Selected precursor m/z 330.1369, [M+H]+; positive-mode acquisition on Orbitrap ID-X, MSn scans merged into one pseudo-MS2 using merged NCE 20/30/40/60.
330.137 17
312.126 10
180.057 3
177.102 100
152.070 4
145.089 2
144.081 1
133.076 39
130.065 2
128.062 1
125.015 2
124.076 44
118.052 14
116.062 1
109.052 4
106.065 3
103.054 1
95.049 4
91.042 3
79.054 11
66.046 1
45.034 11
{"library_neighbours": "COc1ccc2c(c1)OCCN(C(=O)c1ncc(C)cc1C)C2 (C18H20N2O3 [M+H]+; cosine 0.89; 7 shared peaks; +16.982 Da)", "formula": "C18H20ClN3O", "precursor_ion": "C18H21ClN3O+", "neutral_losses": "H2O (water) to 312.126", "smiles": "CCc1ccnc(C(=O)N2CCNC(c3ccc(Cl)cc3)C2)c1"}
